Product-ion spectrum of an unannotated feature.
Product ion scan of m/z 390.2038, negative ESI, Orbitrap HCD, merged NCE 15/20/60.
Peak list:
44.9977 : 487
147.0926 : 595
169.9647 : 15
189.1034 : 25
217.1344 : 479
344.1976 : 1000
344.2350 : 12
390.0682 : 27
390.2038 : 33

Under [M+HCOO]-, neutral M equals 390.2038 - 44.9982 = 345.2056 Da.
We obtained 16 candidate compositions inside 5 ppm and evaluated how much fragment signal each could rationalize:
C12H27N9OS -1.0 ppm, 80%
C19H27N3O3 +1.0 ppm, 80%
C17H29F2N3S +1.7 ppm, 80%
C14H28ClN7O +3.5 ppm, 61%
Result: C19H27N3O3 (+1.0 ppm, RDBE 8). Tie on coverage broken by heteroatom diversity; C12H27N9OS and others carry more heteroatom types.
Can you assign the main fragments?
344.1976 C19H26N3O3-, loss of formic acid from the adduct (CH2O2)
217.1344 C13H17N2O-, loss of C7H11NO4
147.0926 C9H11N2-, loss of C11H17NO5
Answer: C19H27N3O3, CC(C)C(=O)N1CCCc2ccc(NC(=O)NCC3CCCO3)cc21
Stereochemistry: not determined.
